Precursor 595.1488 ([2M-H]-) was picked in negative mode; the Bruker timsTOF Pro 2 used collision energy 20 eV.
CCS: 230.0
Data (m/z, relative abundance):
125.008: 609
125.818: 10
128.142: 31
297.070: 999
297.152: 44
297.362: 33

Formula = C16H14N2O2S
Fragments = 125.008 C6H5OS-
Groups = phenol; thioether; benzene ring
Smiles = Oc1ccccc1SCc1nnc(Cc2ccccc2)o1
